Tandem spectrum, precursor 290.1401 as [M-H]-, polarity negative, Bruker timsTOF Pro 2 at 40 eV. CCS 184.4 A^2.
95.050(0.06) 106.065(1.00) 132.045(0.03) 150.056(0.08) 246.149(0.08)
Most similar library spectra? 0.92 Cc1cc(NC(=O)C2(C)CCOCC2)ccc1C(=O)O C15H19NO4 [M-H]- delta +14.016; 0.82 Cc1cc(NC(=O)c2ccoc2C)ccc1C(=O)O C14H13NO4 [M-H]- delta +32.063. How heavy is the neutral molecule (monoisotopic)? 291.1471. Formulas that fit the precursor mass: C16H21NO4 (+1.1 ppm), C13H22FNO5 (-2.8 ppm), C9H18F5N5 (-3.0 ppm), C11H22ClN5O2 (+4.0 ppm), C10H22N5O3P (+4.6 ppm); 17 CHNOPSFCl formulas within 10 ppm. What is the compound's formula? C16H21NO4. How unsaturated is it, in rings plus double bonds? 7. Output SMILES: Cc1cc(NC(=O)C2C(C)OC(C)C2C)ccc1C(=O)O.
